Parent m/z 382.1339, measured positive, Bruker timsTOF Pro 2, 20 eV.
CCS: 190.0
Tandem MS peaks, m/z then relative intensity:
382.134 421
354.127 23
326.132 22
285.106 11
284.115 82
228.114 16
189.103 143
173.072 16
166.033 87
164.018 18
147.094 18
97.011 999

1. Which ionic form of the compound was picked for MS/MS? [M+H]+
2. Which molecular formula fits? C19H19N5O2S
3. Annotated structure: CC(=O)Nc1cccc2c1CCN(C(=O)c1cn(Cc3cccs3)nn1)C2
